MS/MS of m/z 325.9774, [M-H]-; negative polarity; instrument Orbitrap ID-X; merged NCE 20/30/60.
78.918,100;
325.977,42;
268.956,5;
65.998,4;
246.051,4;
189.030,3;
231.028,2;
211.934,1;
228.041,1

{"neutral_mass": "326.9855", "formula": "C11H10BrN3O4", "fragments": "246.051 C11H8N3O4-, 78.918 Br-", "neutral_losses": "BrH (hydrogen bromide) to 246.051", "smiles": "Cn1c(NC(=O)c2ccc(Br)o2)cc(=O)n(C)c1=O"}
